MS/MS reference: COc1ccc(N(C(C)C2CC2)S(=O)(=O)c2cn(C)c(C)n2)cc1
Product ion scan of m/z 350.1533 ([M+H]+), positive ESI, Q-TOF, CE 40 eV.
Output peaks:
strong (>30%): 108.0447 123.0683 [C7H9NO+]
medium (5-30%): 122.0603 [C7H8NO+] 136.0762 149.1078
weak (<5%): 80.0494 [C5H6N+] 95.0495 [C6H7O+] 97.0763 [C5H9N2+] 150.0919 [C9H12NO+]
CCS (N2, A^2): 180.2
